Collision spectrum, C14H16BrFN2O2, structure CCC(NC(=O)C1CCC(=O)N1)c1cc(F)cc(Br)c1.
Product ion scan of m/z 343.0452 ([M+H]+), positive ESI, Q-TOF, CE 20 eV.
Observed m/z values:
(84.045 783) [C4H6NO+],(129.066 1000) [C5H9N2O2+],(136.068 27) [C9H9F+],(186.956 819) [C7H5BrF+],(214.987 759) [C9H9BrF+],(228.085 22),(232.013 20) [C9H12BrFN+],(343.045 136) [C14H17BrFN2O2+]
CCS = 181.1
